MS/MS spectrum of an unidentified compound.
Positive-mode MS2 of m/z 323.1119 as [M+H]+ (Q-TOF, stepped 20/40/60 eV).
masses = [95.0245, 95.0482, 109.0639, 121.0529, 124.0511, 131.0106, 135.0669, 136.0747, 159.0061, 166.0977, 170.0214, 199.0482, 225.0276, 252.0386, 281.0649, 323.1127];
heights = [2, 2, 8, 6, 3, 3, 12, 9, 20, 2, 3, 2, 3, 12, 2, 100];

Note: [M+H]+ assumed; M = 323.1119 - 1.0073 = 322.1046 Da.
66 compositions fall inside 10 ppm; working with C15H13F3N4O (+1.5 ppm; RDBE 10).
Annotated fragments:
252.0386 C11H5F3N3O+, loss of pyrrolidine (C4H9N)
159.0061 C7H2F3O+, loss of C8H12N4
135.0669 C6H7N4+, loss of C9H7F3O
Assign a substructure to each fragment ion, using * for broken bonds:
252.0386 *c1ncncc1NC(=O)c1ccc(F)c(F)c1F
159.0061 *C(=O)c1ccc(F)c(F)c1F
Formula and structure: C15H13F3N4O; O=C(Nc1cncnc1N1CCCC1)c1ccc(F)c(F)c1F
